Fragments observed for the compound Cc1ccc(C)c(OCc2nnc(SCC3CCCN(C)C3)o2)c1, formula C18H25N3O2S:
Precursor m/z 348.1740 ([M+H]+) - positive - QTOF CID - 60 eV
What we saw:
mz,intensity,formula
70.0669,6,C4H8N+
77.0395,3,C6H5+
79.0551,3,C6H7+
81.0711,3,C6H9+
82.0661,15,C5H8N+
84.0820,20,C5H10N+
85.0119,2,C4H5S+
94.0665,3,C6H8N+
96.0818,23,C6H10N+
97.0894,36,C6H11N+
98.0971,21,C6H12N+
101.0431,3,C5H9S+
110.0973,48,C7H12N+
112.1131,87,C7H14N+
113.0425,3,C6H9S+
144.0849,100,C7H14NS+
187.0906,4,C8H15N2OS+
CCS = 173.5
